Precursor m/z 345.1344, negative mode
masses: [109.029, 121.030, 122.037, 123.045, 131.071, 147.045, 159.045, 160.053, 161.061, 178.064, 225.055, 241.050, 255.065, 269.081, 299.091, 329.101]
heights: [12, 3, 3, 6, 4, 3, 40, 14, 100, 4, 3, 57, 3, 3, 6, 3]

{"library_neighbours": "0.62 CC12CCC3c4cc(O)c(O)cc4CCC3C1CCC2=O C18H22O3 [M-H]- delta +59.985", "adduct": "[M-H]-", "neutral_mass": "346.1416", "formula": "C19H22O6", "fragments": "269.081 C16H13O4-, 178.064 C10H10O3-, 161.061 C10H9O2-, 160.053 C10H8O2-, 159.045 C10H7O2-, 123.045 C7H7O2-, 109.029 C6H5O2-", "name": "Taxiresinol", "smiles": "COc1cc(CC2COC(c3ccc(O)c(O)c3)C2CO)ccc1O", "main_family": "Taxaceae", "instrument": "Orbitrap ID-X", "collision_energy": "60% (normalized)"}
